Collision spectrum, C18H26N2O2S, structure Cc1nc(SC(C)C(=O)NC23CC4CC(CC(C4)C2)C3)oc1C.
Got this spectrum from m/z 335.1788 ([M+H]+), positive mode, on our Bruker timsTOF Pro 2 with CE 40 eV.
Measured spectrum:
| m/z | rel. int. | ion |
|---|---|---|
| 79.054 | 45 | C6H7+ |
| 93.070 | 73 | C7H9+ |
| 107.086 | 70 | C8H11+ |
| 135.117 | 999 | C10H15+ |
| 156.048 | 26 | C7H10NOS+ |
| 178.160 | 42 | C12H20N+ |
CCS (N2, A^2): 185.3
